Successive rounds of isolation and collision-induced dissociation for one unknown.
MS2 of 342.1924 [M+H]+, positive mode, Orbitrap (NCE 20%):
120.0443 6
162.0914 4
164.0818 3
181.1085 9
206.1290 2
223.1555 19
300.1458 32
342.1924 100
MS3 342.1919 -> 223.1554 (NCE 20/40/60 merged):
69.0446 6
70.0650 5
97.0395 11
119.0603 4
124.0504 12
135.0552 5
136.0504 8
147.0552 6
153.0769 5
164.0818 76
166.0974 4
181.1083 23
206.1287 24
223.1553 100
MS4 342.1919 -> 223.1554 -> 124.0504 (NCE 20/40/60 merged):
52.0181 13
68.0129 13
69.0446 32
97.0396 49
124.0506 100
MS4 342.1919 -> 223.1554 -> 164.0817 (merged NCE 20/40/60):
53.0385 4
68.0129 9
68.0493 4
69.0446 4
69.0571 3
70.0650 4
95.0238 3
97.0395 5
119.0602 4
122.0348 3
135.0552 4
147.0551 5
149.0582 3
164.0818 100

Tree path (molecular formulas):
C18H24N5O2+ -(C7H5NO)-> C11H19N4O+ -(C6H13N)-> C5H6N3O+
C18H24N5O2+ -(C7H5NO)-> C11H19N4O+ -(C3H9N)-> C8H10N3O+
FORMULA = C18H23N5O2
SMILES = CCCOc1nccnc1N1CCC(NC(=O)Cc2cccnc2)C1
NAME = N-[1-(3-PROPOXYPYRAZIN-2-YL)PYRROLIDIN-3-YL]-2-(PYRIDIN-3-YL)ACETAMIDE
